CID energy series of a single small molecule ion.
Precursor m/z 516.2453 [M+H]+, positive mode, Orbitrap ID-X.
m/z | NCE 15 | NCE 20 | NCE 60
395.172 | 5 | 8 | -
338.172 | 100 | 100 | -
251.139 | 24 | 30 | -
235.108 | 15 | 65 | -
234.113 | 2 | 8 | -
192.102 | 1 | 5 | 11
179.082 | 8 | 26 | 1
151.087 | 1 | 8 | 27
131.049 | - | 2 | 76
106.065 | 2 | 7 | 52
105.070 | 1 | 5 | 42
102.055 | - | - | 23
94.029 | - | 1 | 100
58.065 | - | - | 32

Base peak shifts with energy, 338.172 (C16H24N3O5+) first, then 94.029 (C5H4NO+) at the top of the ramp.
FRAGMENTS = 338.172 C16H24N3O5+; 251.139 C13H19N2O3+; 235.108 C12H15N2O3+; 192.102 C11H14NO2+; 179.082 C9H11N2O2+; 151.087 C8H11N2O+; 131.049 C9H7O+; 106.065 C7H8N+
FORMULA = C25H33N5O7
CLASS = Hybrid peptides
SMILES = CCC(NC(=O)CC(NC(=O)C(CO)NC(=O)C(CC)NC(=O)c1ccc[nH]1)c1ccccc1)C(=O)O
NAME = Asterinin D
REPORTED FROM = Aster tataricus
